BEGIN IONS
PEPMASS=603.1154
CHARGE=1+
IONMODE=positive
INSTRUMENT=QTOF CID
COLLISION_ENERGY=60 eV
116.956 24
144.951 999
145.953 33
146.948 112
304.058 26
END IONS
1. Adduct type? [2M+H]+
2. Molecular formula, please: C13H16ClNO3S
3. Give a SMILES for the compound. O=C(O)CCC1CCCN(C(=O)c2ccc(Cl)s2)C1
4. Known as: 3-[1-(5-chlorothiophene-2-carbonyl)piperidin-3-yl]propanoic acid
